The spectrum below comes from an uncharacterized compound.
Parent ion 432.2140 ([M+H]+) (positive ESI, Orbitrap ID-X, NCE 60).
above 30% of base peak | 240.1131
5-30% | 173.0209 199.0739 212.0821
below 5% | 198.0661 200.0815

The [M+H]+ assignment implies a neutral mass of 432.2140 - 1.0073 = 431.2067 Da.
Even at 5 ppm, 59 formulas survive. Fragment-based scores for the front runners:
C23H33N3OS2 +0.5 ppm, 100%
C23H25N7O2 -0.6 ppm, 100%
C17H31Cl2N9 -2.8 ppm, 100%
Coverage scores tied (C23H25N7O2, C17H31Cl2N9); formula set to C23H25N7O2 (-0.6 ppm, RDBE 15).
Reading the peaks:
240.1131 C14H14N3O+, loss of C9H12N4O
212.0821 C12H10N3O+, loss of C11H16N4O
200.0815 C11H10N3O+, loss of C12H16N4O
198.0661 C11H8N3O+, loss of C12H18N4O
Answer: 3-METHYL-5-{1-OXO-1-[4-(PYRIMIDIN-2-YL)PIPERAZIN-1-YL]BUTAN-2-YL}-3H,4H,5H-PYRIDAZINO[4,5-B]INDOL-4-ONE; C23H25N7O2; CCC(C(=O)N1CCN(c2ncccn2)CC1)n1c2ccccc2c2cnn(C)c(=O)c21
